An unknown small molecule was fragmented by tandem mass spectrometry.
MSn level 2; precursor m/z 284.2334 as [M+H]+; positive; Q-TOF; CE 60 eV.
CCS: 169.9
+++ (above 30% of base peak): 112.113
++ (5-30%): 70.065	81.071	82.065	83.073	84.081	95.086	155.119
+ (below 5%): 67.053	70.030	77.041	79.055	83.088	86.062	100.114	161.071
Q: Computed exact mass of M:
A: 283.2260
Q: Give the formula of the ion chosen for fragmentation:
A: C15H30N3O2+
Q: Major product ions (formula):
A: 155.119 C8H15N2O+; 112.113 C7H14N+; 95.086 C7H11+; 84.081 C5H10N+; 83.073 C5H9N+; 82.065 C5H8N+; 81.071 C6H9+; 70.065 C4H8N+
Q: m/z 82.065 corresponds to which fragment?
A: C5H8N+
Q: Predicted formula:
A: C15H29N3O2
Q: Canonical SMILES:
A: CCC(=O)N1CCCC(C(C)NC(=O)NC(C)(C)C)C1
